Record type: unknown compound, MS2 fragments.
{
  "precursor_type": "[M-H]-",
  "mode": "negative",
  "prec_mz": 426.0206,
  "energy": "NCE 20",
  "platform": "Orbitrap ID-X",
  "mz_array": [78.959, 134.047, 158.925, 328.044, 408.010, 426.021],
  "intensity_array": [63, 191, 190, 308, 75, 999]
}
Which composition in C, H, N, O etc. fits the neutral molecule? C10H15N5O10P2
Deduced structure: Nc1ncnc2c1ncn2C1OC(COP(=O)(O)OP(=O)(O)O)C(O)C1O
Give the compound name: Adenosine 5'-diphosphate
Reported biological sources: Arabidopsis thaliana, Homo sapiens, Escherichia coli, Caenorhabditis elegans
